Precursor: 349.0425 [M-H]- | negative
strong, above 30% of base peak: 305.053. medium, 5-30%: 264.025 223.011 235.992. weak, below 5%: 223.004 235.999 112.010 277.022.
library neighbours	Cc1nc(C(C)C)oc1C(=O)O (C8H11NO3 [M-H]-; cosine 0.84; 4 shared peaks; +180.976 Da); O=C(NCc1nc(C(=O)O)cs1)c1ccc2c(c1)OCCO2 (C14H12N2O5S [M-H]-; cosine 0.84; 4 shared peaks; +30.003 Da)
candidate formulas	C15H7FN8S (-0.2 ppm), C16H15ClN2O3S (+1.7 ppm), C9H9F3N8O2S (-6.7 ppm), C13H11ClN6O4 (-9.3 ppm), C8H16ClFN4O6S (+9.9 ppm); 137 CHNOPSFCl formulas within 10 ppm
formula	C16H15ClN2O3S
precursor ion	C16H14ClN2O3S-
groups	carboxylic acid, amide, benzene ring, thiazole, aryl chloride
smiles	C1CC(C(=O)NCc2nc(C(=O)O)cs2)(c2cccc(Cl)c2)C1
instrument	Bruker timsTOF Pro 2
collision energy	20 eV
ccs	186.8
